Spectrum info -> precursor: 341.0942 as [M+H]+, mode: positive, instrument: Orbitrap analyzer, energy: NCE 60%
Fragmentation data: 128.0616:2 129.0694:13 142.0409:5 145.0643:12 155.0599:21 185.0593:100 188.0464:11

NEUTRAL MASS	340.0882
FRAGMENTS	185.0593 C12H9O2+, 145.0643 C10H9O+, 129.0694 C10H9+
FORMULA	C18H16N2O3S
SMILES	CNC(=O)c1ccsc1NC(=O)c1cc2ccccc2cc1OC
